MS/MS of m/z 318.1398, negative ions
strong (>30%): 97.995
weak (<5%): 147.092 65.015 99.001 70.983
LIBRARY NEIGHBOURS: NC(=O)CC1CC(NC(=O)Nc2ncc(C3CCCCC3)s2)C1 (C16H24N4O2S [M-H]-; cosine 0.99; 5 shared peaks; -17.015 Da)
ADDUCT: [M-H]-
NEUTRAL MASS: 319.1467
CANDIDATE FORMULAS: C16H27Cl2NO (+0.3 ppm), C15H21N5OS (+1.2 ppm), C14H25NO5S (+5.4 ppm), C11H21N5O6 (-6.6 ppm); 31 CHNOPSFCl formulas within 10 ppm
FORMULA: C15H21N5OS
PRECURSOR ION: C15H20N5OS-
FRAGMENTS: 97.995 C3H2N2S-; 65.015 C3HN2-
SMILES: Cn1nccc1CNC(=O)Nc1ncc(C2CCCCC2)s1
INSTRUMENT: Bruker timsTOF Pro 2
COLLISION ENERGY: 60 eV
CCS: 185.6
